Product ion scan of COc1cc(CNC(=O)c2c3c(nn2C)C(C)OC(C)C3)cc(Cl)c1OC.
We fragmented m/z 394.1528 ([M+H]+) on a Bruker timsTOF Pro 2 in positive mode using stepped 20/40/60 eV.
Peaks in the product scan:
strong (>30%): 185.0375 394.1544 [C19H25ClN3O4+]
medium (5-30%): 141.0108 [C7H6ClO+]
weak (<5%): 77.0393 [C6H5+] 120.0214 123.0924 [C7H11N2+] 149.0719 169.0062 [C8H6ClO2+]
Collision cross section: 198.8
